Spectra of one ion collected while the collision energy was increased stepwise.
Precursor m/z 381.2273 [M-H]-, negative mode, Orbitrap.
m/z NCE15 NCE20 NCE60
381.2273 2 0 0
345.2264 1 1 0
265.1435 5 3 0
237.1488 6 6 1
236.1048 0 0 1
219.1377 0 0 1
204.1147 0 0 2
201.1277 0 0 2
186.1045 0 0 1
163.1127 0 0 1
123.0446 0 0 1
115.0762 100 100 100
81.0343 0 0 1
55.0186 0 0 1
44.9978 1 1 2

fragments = 115.0762 C6H11O2-
formula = C21H34O6
smiles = C1=C2COC(O)C2(O)C2(C)C(O)CCC(C)(C)C2C1OC(=O)CCCCC
